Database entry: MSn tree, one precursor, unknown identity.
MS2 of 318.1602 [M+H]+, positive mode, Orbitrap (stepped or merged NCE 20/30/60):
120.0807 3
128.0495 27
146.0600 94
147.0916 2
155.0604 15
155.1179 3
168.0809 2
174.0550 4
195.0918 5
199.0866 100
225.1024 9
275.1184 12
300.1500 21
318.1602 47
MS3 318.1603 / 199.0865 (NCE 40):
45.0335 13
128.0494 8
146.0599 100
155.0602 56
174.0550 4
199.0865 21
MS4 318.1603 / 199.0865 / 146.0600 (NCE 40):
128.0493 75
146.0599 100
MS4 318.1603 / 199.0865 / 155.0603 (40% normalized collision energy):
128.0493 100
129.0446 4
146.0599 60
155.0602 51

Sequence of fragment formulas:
C20H20N3O+, minus C8H9N gives C12H11N2O+, minus C3H3N gives C9H8NO+
C20H20N3O+, minus C8H9N gives C12H11N2O+, minus C2H4O gives C10H7N2+
{"formula": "C20H19N3O", "smiles": "O=C(c1ccc2ccccc2n1)N1CCN(c2ccccc2)CC1"}
